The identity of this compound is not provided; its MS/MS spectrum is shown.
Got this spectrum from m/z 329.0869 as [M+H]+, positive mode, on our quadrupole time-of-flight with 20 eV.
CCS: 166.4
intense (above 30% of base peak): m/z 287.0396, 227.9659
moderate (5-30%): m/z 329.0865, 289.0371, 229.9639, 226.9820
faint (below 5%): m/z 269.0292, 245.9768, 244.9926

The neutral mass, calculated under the [M+H]+ assumption, is 329.0869 - 1.0073 = 328.0796 Da.
Allowing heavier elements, C14H21BrN2O2 fits at +3.0 ppm (RDBE 5).
Identify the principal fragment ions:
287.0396 C11H16BrN2O2+, loss of propene (C3H6)
269.0292 C11H14BrN2O+, loss of C3H8O
227.9659 C8H7BrNO2+, loss of C6H15N
226.9820 C8H8BrN2O+, loss of C6H14O
The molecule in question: 5-bromo-1,6-dimethyl-2-oxo-N,N-bis(propan-2-yl)-1,2-dihydropyridine-3-carboxamide (C14H21BrN2O2), SMILES Cc1c(Br)cc(C(=O)N(C(C)C)C(C)C)c(=O)n1C.
